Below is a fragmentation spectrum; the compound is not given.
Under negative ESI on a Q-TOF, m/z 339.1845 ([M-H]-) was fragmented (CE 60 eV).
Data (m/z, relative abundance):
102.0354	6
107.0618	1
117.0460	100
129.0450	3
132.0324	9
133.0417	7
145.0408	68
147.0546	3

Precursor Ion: C19H23N4O2-
Formula: C19H24N4O2
Rdbe: 10
Smiles: C(C)(C)Cn1nc(C)c(CC(=O)N2CC(=O)Nc3ccccc32)c1C
